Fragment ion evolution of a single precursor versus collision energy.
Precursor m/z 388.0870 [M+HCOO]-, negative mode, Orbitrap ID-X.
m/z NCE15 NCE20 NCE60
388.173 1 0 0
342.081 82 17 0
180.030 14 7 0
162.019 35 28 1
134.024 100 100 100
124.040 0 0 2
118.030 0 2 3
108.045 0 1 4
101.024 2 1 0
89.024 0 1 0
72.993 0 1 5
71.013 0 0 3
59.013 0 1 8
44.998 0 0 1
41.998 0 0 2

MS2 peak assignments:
342.081 C14H16NO9-; 180.030 C8H6NO4-; 162.019 C8H4NO3-; 134.024 C7H4NO2-
Elemental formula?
C14H17NO9
Name:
DIBOA beta-D-glucoside
Can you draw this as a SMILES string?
c1ccc2c(c1)N(O)C(=O)C(OC1OC(CO)C(O)C(O)C1O)O2
Known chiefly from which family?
Acanthaceae
